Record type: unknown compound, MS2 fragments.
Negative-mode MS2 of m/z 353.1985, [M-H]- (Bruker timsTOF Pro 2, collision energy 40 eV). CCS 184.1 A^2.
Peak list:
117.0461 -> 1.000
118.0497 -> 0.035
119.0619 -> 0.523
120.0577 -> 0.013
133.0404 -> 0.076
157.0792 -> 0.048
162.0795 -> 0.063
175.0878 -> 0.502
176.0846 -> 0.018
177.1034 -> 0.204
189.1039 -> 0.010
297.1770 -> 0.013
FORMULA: C20H26N4O2
SMILES: O=C(Cc1c(CC)nn(C)c1CC)N1CC(C)C(=O)Nc2ccccc21
